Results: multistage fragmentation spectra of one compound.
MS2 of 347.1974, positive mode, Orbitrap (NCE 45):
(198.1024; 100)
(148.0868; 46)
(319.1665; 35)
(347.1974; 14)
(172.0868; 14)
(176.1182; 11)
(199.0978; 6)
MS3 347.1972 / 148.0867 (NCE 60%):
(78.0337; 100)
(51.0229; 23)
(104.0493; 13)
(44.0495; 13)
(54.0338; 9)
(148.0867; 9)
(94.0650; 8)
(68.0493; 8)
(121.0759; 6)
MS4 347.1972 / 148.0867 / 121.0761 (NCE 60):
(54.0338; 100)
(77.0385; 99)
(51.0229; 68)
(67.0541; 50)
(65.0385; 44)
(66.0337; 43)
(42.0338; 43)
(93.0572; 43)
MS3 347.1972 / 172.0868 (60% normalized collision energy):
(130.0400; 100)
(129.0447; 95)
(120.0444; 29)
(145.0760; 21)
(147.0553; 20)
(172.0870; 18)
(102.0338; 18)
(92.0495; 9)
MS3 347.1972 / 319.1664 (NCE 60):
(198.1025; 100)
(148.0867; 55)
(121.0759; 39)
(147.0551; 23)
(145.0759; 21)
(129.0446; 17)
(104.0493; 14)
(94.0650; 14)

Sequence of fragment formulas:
C20H23N6+, minus C12H13N3 gives C8H10N3+, minus CHN gives C7H9N2+
C20H23N6+, minus C10H13N3 gives C10H10N3+
C20H23N6+, minus C2H4 gives C18H19N6+
- Ion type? [M+H]+
- Based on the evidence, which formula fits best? C20H22N6
- Molecular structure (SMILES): c1ccc2nc(N3CCN(c4cc(C5CCC5)ncn4)CC3)cnc2c1
